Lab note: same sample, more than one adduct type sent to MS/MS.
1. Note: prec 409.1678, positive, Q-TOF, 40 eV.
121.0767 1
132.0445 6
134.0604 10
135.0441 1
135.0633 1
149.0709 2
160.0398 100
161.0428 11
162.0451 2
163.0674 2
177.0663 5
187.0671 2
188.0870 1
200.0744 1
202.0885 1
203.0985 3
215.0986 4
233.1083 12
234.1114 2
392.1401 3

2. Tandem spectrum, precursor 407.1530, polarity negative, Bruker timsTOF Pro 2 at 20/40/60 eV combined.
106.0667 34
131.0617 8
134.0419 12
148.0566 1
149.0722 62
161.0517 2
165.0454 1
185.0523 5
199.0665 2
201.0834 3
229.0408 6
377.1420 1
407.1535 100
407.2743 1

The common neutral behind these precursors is 408.1605 from 409.1678 as [M+H]+, 408.1603 from 407.1530 as [M-H]-.
{"formula": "C22H21FN4O3", "fragments": "from the [M-H]- precursor, 185.0523 C11H6FN2-, 149.0722 C8H9N2O-, 131.0617 C8H7N2-, 106.0667 C7H8N-", "smiles": "Cc1cc(NC(=O)C2CCOC2c2ccnn2-c2ccc(F)cc2)ccc1C(N)=O"}
